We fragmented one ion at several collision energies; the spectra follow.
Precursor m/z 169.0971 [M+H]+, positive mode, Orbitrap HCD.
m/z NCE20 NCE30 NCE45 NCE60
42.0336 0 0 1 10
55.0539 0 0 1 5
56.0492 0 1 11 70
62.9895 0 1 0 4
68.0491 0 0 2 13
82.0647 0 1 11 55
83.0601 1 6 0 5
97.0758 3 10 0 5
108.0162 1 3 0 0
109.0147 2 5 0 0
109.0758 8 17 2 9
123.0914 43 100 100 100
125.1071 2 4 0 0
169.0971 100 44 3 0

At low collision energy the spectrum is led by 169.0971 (C8H13N2O2+); at high energy, 123.0914 (C7H11N2+) takes over.
Formula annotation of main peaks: 123.0914 C7H11N2+; 109.0758 C6H9N2+. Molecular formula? C8H12N2O2. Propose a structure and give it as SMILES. Cc1nn(C)c(C)c1CC(=O)O.
